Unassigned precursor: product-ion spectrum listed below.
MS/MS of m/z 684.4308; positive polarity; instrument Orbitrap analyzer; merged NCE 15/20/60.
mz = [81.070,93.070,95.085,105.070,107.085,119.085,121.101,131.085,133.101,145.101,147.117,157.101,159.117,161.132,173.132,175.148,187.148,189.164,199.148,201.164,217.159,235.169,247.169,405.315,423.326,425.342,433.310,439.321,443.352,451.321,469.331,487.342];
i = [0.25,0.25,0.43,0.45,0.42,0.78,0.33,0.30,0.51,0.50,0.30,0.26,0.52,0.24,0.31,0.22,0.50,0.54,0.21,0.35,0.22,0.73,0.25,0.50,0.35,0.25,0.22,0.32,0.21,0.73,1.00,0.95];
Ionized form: [M+NH4]+
Give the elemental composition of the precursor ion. C36H62NO11+
Product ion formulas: 487.342 C30H47O5+; 469.331 C30H45O4+; 119.085 C9H11+
Formula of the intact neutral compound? C36H58O11
Class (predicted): Lipids and lipid-like molecules > Prenol lipids > Terpene glycosides
Name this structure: 3-(Hexopyranosyloxy)-2,6,23-trihydroxyolean-12-en-28-oic acid
Annotation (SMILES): CC1(C)CCC2(C(=O)O)CCC3(C)C(=CCC4C5(C)CC(O)C(OC6OC(CO)C(O)C(O)C6O)C(C)(CO)C5C(O)CC43C)C2C1
Common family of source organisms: Sapotaceae
